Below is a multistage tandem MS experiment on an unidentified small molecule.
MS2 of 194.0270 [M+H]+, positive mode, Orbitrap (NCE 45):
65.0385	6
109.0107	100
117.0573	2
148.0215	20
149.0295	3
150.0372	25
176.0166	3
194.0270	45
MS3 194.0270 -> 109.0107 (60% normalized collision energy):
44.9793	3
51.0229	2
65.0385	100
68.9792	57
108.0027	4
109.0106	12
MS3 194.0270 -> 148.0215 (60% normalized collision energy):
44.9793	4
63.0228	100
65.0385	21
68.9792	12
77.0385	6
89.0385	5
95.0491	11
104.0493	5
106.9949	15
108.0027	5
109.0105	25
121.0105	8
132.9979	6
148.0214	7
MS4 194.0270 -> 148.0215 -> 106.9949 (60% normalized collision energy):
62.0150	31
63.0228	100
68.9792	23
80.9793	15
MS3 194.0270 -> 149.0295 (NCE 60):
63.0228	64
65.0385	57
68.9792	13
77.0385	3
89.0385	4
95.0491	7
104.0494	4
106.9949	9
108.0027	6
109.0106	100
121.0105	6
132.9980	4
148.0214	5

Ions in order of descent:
C9H8NO2S+ -(CH2O2)-> C8H6NS+ -(C2H3N)-> C6H3S+
C9H8NO2S+ -(CHO2)-> C8H7NS+
What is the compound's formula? C9H7NO2S. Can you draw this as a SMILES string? Cc1nc2ccc(C(=O)O)cc2s1.
